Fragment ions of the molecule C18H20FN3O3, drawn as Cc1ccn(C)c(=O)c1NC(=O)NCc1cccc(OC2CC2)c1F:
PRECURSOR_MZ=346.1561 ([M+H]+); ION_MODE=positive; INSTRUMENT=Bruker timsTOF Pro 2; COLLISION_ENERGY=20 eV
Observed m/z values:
Mass: 139.0870, 165.0670, 182.0978
relative abundance: 999, 580, 83
label: C7H11N2O+, -, C10H13FNO+
CCS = 182.2
